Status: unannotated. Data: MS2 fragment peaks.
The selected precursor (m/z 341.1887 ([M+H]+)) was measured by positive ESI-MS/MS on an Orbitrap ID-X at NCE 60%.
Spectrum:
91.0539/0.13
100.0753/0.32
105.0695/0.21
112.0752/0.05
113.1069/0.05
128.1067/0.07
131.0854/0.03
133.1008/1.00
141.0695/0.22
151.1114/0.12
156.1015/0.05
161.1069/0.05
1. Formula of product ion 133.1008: C10H13+
2. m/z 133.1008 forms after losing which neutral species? C7H16N2O3S
3. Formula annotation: C17H28N2O3S
4. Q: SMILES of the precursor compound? Cc1cc(C)c(C)c(S(=O)(=O)NCCCN2CCOCC2)c1C
